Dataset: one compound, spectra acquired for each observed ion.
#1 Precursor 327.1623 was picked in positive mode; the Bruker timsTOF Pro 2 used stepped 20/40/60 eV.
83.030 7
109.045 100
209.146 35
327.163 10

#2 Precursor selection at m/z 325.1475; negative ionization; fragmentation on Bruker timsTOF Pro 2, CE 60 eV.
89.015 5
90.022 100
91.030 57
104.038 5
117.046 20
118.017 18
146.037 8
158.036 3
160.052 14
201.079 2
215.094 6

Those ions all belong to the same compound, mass 326.1550 from 327.1623 as [M+H]+, 326.1548 from 325.1475 as [M-H]-.
formula	C18H19FN4O
fragments	from the [M+H]+ precursor, 209.146 C12H18FN2+; 109.045 C7H6F+
smiles	CC1CN(Cc2ccc(F)cc2)CCN1C(=O)c1cc(C#N)c[nH]1
